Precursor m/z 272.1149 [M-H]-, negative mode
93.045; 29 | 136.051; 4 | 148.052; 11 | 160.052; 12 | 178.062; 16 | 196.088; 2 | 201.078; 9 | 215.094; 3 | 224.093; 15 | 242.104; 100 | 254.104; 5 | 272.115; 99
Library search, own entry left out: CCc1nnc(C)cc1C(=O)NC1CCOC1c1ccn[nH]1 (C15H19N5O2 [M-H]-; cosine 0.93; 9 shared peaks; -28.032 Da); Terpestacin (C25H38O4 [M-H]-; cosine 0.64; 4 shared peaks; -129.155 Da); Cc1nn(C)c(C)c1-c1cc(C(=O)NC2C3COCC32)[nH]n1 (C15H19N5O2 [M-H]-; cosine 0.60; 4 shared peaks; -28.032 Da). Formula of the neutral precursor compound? C13H15N5O2. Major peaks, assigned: 254.104 C13H12N5O-, 242.104 C12H12N5O-, 224.093 C12H10N5-, 178.062 C8H8N3O2-, 160.052 C8H6N3O-, 148.052 C7H6N3O-, 136.051 C6H6N3O-, 93.045 C5H5N2-. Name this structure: 3-methyl-N-[(2S,3S)-2-(1H-pyrazol-5-yl)oxolan-3-yl]pyridazine-4-carboxamide. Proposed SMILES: Cc1nnccc1C(=O)NC1CCOC1c1ccn[nH]1. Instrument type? Bruker timsTOF Pro 2. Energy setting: 20/40/60 eV combined. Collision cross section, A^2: 182.7.
